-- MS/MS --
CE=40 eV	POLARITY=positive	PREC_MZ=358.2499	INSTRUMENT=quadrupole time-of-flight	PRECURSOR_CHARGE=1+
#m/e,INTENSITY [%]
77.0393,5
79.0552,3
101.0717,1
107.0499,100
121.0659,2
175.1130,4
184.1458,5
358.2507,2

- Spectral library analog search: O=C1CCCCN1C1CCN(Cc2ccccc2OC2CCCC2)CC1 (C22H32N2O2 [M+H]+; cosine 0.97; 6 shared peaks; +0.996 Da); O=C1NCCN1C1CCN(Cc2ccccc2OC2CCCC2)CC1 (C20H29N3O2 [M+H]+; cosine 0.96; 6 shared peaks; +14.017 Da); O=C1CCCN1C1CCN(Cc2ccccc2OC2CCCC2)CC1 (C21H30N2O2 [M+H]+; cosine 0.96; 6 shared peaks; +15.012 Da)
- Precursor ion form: [M+H]+
- Possible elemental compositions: C21H31N3O2 (+2.8 ppm), C18H35N3O2S (-6.6 ppm), C14H28FN9O (+7.1 ppm); 21 CHNOPSFCl formulas within 10 ppm
- What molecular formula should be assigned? C21H31N3O2
- Functional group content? tertiary amine, urea, benzene ring, piperidine
- Structure, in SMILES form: O=C1NCCCN1C1CCN(Cc2ccccc2OC2CCCC2)CC1
- Compound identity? 1-(1-{[2-(cyclopentyloxy)phenyl]methyl}piperidin-4-yl)-1,3-diazinan-2-one
